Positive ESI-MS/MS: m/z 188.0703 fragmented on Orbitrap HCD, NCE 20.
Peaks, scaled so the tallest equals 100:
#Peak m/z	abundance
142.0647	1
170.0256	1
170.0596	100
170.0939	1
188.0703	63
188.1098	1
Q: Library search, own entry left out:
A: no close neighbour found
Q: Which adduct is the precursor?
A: [M+H]+
Q: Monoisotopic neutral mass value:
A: 187.0633
Q: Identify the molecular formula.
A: C11H9NO2
Q: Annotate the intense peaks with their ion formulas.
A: 170.0596 C11H8NO+
Q: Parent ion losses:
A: H2O (water) to 170.0596
Q: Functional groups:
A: carboxylic acid, benzene ring, pyridine
Q: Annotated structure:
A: Cc1ccc2cccc(C(=O)O)c2n1
Q: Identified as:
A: 2-methylquinoline-8-carboxylic Acid
